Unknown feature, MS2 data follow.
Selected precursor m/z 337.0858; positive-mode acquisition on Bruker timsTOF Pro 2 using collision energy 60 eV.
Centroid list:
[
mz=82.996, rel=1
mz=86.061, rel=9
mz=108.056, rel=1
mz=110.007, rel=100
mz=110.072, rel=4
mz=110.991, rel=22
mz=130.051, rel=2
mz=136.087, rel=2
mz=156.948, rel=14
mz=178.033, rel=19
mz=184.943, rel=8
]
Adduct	[M+H]+
Formula	C15H16N2O5S
Smiles	Cc1oc(-c2cccs2)nc1CC(=O)N1CCOC(C(=O)O)C1
